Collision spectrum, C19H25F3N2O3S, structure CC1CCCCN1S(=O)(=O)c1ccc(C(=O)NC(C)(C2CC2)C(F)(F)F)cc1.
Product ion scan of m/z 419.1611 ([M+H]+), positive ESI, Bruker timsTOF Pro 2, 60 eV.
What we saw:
over 30%: 84.081 [C5H10N+], 97.046, 104.026, 105.034, 159.068, 202.123. 5 to 30%: 77.039 [C6H5+], 103.019.
